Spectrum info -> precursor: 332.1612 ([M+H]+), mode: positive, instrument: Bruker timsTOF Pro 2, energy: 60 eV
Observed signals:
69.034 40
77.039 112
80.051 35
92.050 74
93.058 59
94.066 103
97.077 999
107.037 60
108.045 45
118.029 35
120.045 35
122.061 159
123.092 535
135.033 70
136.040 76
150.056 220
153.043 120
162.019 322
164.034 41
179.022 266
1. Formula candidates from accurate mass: C17H27ClFNS (+0.7 ppm), C14H22FN3O5 (-1.3 ppm), C17H21N3O4 (+2.2 ppm), C12H27FNO6P (-6.3 ppm), C16H24F2NO2P (+8.0 ppm); 44 CHNOPSFCl formulas within 10 ppm
2. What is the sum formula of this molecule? C17H21N3O4
3. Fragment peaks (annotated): 162.019 C8H4NO3+; 123.092 C7H11N2+; 97.077 C5H9N2+
4. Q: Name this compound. 4-[3-(3,5-dimethyl-1H-pyrazol-1-yl)butanamido]-3-methoxybenzoic acid
5. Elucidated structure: COc1cc(C(=O)O)ccc1NC(=O)CC(C)n1nc(C)cc1C
